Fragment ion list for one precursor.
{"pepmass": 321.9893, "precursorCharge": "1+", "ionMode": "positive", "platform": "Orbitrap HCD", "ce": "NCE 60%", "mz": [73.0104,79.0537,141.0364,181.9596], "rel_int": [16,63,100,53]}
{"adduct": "[M+H]+", "neutral_mass": "320.9823", "formula": "C14H12BrNOS", "smiles": "S=c1nc(-c2ccc(Br)cc2)oc2c1CCCC2"}
